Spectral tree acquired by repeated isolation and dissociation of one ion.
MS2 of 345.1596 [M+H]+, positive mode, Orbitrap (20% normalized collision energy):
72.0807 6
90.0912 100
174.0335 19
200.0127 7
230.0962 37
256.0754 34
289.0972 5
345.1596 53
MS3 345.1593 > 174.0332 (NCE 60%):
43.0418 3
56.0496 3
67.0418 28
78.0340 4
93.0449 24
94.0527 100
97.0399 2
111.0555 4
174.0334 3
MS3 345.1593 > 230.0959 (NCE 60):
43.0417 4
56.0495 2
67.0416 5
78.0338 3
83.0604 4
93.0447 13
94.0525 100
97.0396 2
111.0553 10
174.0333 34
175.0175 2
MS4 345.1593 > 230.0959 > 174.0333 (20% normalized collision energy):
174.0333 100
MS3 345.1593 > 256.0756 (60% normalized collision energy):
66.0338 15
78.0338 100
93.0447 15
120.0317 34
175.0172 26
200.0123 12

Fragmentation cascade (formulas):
C14H25N4O4S+ -(C9H17NO2)-> C5H8N3O2S+
C14H25N4O4S+ -(C5H9NO2)-> C9H16N3O2S+ -(C4H8)-> C5H8N3O2S+
C14H25N4O4S+ -(C4H11NO)-> C10H14N3O3S+
1. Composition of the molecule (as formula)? C14H24N4O4S
2. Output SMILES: CCC(CO)NC(=O)Nc1ccc(S(=O)(=O)NC(C)(C)C)cn1
3. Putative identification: 1-[5-(tert-butylsulfamoyl)pyridin-2-yl]-3-[(2R)-1-hydroxybutan-2-yl]urea
